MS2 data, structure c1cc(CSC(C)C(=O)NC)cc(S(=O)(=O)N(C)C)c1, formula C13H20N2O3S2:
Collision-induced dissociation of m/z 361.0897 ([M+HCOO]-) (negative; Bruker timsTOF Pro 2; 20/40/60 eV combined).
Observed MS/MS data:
108.0121 ... 2 <C2H6NO2S-> / 121.0114 ... 50 <C7H5S-> / 122.0204 ... 8 <C7H6S-> / 184.9731 ... 81 <C7H5O2S2-> / 229.0228 ... 43 / 230.0310 ... 65 <C9H12NO2S2-> / 281.0994 ... 2 / 315.0837 ... 100 <C13H19N2O3S2->
